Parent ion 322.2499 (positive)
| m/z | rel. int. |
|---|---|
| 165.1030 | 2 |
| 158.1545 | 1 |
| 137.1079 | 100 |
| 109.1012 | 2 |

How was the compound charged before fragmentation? [M+H]+
Formula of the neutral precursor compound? C18H31N3O2
Top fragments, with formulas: 137.1079 C8H13N2+
Structural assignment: COCC1(CNC(=O)C(C)c2c(C)nn(C)c2C)CCCCC1
Instrument: Bruker timsTOF Pro 2
CE: 40 eV
CCS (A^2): 185.9
